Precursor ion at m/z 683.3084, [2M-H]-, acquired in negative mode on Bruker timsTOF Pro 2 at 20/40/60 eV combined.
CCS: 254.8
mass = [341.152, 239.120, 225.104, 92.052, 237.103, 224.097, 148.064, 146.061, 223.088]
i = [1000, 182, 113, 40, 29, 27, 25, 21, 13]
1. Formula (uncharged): C19H22N2O4
2. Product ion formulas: 341.152 C19H21N2O4-; 239.120 C15H15N2O-; 225.104 C14H13N2O-; 92.052 C6H6N-
3. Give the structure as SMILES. Cc1ncc(C(=O)O)cc1C(=O)N(Cc1ccccc1)CC(C)(C)O
